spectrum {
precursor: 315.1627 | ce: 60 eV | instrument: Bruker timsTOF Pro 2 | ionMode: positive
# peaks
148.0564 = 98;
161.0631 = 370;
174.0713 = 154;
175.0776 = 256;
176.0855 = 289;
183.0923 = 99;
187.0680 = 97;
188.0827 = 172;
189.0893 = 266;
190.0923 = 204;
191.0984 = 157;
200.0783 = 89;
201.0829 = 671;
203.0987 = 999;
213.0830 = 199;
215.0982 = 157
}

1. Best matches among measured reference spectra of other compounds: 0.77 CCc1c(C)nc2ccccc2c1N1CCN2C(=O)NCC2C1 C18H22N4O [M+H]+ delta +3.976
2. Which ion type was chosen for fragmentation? [M+H]+
3. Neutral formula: C17H19FN4O
4. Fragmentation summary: 213.0830 C13H10FN2+, 203.0987 C12H12FN2+, 201.0829 C12H10FN2+, 190.0923 C11H11FN2+, 161.0631 C10H8FN+
5. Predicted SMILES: C1CN(c2c(C)c(C)nc3ccc(F)cc23)CC2CNC(=O)N12
